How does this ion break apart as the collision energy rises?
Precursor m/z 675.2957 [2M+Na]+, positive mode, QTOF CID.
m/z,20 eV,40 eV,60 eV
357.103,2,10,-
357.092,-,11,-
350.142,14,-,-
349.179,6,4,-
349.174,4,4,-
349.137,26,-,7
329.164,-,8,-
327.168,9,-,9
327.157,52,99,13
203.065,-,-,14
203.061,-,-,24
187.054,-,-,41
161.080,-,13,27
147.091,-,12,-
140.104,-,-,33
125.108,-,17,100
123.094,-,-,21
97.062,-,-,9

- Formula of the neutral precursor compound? C13H22N6O2S
- Best-matching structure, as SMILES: CCn1nc(C)c(S(=O)(=O)Nc2nc(C(C)C)nn2C)c1C
